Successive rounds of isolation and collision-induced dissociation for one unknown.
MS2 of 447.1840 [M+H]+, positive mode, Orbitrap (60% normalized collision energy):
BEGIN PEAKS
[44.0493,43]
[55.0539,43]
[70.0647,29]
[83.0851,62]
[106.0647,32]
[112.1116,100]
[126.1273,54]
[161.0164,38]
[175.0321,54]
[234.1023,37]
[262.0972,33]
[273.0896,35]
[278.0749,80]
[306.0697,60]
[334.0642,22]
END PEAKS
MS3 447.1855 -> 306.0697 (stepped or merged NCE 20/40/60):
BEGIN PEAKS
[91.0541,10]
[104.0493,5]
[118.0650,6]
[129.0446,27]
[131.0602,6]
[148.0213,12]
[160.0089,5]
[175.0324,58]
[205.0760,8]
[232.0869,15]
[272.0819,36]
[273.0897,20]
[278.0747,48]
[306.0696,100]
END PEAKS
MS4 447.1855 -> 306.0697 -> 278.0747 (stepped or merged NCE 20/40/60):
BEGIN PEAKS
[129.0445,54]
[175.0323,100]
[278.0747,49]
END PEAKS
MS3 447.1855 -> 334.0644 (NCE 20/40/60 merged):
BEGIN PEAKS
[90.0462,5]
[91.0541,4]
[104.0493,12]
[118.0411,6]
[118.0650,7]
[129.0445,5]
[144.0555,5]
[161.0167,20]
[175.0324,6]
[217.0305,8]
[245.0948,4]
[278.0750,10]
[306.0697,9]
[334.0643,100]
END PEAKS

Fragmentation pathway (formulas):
C25H27N4O2S+ -(C8H15NO)-> C17H12N3OS+ -(CO)-> C16H12N3S+
C25H27N4O2S+ -(C7H15N)-> C18H12N3O2S+
1. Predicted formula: C25H26N4O2S
2. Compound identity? N-cyclohexyl-N-methyl-2-({3-oxo-2-phenyl-2H,3H-imidazo[1,2-c]quinazolin-5-yl}sulfanyl)acetamide
3. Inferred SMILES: CN(C(=O)CSC1=Nc2ccccc2C2=NC(c3ccccc3)C(=O)N12)C1CCCCC1
